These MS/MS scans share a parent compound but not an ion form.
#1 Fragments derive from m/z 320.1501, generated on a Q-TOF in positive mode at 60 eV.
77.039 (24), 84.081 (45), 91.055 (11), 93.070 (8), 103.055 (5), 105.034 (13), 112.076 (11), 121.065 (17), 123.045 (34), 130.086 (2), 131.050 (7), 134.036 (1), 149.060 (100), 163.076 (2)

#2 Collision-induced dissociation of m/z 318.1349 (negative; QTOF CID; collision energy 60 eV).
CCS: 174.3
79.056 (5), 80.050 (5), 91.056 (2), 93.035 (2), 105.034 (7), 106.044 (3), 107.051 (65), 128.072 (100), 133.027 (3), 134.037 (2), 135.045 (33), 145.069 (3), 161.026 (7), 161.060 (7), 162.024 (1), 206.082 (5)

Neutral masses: 319.1428 from 320.1501 as [M+H]+; 319.1422 from 318.1349 as [M-H]-.
Q: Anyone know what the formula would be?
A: C17H21NO5
Q: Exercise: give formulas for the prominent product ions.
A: from the [M-H]- precursor, 161.026 C9H5O3-, 135.045 C8H7O2-, 128.072 C6H10NO2-, 107.051 C7H7O-, 105.034 C7H5O-
Q: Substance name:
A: 1-[3-(2,3-dihydro-1,4-benzodioxin-6-yl)propanoyl]piperidine-3-carboxylic acid
Q: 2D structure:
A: C1CC(C(=O)O)CN(C(=O)CCc2ccc3c(c2)OCCO3)C1
